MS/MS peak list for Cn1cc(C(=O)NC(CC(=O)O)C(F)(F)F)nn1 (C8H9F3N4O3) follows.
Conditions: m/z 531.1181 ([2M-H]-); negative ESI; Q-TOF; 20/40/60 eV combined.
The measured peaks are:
**intense** 265.0556 [C8H8F3N4O3-]
**moderate** 97.0410
**faint** 116.0309; 125.0469 [C4H5N4O-]; 153.0469
CCS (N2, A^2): 194.0
